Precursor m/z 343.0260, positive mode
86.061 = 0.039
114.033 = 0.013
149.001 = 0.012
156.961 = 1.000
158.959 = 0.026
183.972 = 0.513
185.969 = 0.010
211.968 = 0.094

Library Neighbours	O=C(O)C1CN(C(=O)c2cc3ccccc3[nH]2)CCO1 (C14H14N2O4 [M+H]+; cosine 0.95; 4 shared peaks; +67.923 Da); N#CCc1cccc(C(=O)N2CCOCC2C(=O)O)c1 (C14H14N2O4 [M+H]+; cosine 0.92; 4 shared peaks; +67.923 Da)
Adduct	[M+H]+
Candidate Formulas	C8H16ClFO9S (-0.1 ppm), C14H7F4N2O2P (+1.7 ppm), C14H12Cl2N2O4 (+3.8 ppm), C18H6N4O2S (-7.1 ppm); 135 CHNOPSFCl formulas within 10 ppm
Formula	C14H12Cl2N2O4
Smiles	O=C(O)C1COCCN1C(=O)c1[nH]c2ccc(Cl)cc2c1Cl
Instrument	Bruker timsTOF Pro 2
Collision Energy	60 eV
Ccs	173.5
